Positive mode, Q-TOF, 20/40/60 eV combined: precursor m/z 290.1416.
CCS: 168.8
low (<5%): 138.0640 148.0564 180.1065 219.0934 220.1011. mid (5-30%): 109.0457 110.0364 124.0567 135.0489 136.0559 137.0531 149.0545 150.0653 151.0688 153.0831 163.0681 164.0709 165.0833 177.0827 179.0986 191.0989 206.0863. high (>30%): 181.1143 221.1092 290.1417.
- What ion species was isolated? [M+H]+
- Neutral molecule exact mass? 289.1339
- Identify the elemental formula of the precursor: C14H17FN5O+
- Which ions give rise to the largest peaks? 221.1092 C12H14FN2O+, 206.0863 C9H9FN5+, 181.1143 C10H14FN2+, 165.0833 C9H10FN2+, 151.0688 C8H8FN2+, 150.0653 C7H8N3O+, 136.0559 C8H7FN+, 110.0364 C4H4N3O+
- Proposed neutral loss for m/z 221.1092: C2H3N3
- Elemental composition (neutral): C14H16FN5O
- Deduced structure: CN1CCCN(C(=O)Cn2cncn2)c2ccc(F)cc21
